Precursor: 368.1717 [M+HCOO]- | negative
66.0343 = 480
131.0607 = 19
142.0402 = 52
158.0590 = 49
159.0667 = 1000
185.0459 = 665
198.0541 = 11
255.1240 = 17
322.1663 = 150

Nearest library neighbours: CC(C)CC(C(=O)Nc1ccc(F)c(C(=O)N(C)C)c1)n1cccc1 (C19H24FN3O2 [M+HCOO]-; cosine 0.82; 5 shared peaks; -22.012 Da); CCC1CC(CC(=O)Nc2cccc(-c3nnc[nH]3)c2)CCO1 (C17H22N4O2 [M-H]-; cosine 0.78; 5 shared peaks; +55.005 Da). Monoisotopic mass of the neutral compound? 323.1746. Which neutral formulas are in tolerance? C13H21F4N5 (+0.6 ppm), C17H25NO5 (+0.7 ppm), C15H27F2NO2S (+1.4 ppm), C12H26ClN5O3 (+3.3 ppm), C18H21N5O (-3.4 ppm); 12 CHNOPSFCl formulas within 5 ppm. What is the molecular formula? C18H21N5O. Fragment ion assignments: 322.1663 C18H20N5O-; 185.0459 C9H5N4O-; 159.0667 C8H7N4-; 142.0402 C8H4N3-; 66.0343 C4H4N-. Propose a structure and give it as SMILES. CC(C)CC(C(=O)Nc1cccc(-c2ncn[nH]2)c1)n1cccc1. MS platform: Orbitrap ID-X. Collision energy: NCE 60%.
